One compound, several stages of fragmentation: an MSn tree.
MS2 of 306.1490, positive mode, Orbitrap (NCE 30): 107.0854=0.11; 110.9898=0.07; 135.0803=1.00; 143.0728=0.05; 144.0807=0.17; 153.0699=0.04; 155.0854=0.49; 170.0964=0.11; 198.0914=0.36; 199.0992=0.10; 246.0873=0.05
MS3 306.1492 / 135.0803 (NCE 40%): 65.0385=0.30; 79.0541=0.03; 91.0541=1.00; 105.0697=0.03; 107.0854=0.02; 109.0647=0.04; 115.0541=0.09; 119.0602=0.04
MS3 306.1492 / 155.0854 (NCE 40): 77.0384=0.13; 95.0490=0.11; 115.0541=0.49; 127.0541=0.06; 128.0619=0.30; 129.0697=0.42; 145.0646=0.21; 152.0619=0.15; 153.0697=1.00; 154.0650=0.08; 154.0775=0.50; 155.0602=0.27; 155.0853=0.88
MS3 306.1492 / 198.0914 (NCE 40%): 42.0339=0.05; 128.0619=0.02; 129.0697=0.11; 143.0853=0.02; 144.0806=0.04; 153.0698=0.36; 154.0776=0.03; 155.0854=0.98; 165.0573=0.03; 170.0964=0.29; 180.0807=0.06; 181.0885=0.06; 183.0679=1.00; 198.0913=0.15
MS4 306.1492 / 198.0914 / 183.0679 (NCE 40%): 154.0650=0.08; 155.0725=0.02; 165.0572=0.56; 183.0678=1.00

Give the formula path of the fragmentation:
C20H20NO2+, minus C11H9NO gives C9H11O+
C20H20NO2+, minus C7H8O gives C13H12NO+, minus CH3 gives C12H9NO+
1. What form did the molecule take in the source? [M+H]+
2. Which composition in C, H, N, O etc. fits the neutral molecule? C20H19NO2
3. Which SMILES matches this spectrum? Cc1ccc(OC(C)C(=O)Nc2cccc3ccccc23)cc1
